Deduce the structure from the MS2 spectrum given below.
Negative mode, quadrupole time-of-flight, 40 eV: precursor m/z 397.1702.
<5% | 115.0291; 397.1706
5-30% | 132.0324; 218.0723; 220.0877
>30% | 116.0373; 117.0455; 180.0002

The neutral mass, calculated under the [M-H]- assumption, is 397.1702 + 1.0073 = 398.1775 Da.
Elemental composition C21H26N4O2S (-0.4 ppm, RDBE 11), picked from 103 formulas within 10 ppm.
Major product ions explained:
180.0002 C7H4N2O2S-, loss of C14H21N2
117.0455 C7H5N2-, loss of C14H20N2O2S
116.0373 C7H4N2-, loss of C14H21N2O2S
The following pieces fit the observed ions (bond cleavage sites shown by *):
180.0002 *S(=O)(=O)c1c[nH]c2ncccc12
117.0455 *c1c[nH]c2ncccc12
116.0373 *c1c[nH]c2ncccc12
The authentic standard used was N-(2-{[cyclohexyl(methyl)amino]methyl}phenyl)-1H-pyrrolo[2,3-b]pyridine-3-sulfonamide, C21H26N4O2S, SMILES CN(Cc1ccccc1NS(=O)(=O)c1c[nH]c2ncccc12)C1CCCCC1.
